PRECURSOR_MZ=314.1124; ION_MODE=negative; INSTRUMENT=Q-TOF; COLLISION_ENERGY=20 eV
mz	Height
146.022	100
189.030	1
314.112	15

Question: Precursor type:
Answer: [M-H]-
Question: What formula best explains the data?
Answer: C14H16F3N3O2
Question: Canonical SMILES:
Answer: C(F)(F)(F)c1ccncc1C(=O)NCCC(=O)N1CCCC1
